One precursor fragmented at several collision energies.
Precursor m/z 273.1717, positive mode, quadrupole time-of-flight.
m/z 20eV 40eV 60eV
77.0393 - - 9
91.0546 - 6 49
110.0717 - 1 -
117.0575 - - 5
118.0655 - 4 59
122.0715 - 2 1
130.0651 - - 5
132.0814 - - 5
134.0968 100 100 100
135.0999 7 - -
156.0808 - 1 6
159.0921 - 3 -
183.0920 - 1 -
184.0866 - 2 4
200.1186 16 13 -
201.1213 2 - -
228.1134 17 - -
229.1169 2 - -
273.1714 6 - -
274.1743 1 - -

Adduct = [M+H]+
Formula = C15H20N4O
Smiles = Cc1cc(NC(=O)C(c2ccccc2)N(C)C)n(C)n1
